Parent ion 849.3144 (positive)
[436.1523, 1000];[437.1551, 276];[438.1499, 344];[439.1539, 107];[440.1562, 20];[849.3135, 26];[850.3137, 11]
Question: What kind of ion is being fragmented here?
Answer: [2M+Na]+
Question: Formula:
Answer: C21H24ClN5O2
Question: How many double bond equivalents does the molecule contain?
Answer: 12
Question: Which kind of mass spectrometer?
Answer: Bruker timsTOF Pro 2
Question: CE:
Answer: 20 eV
Question: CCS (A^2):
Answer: 279.8
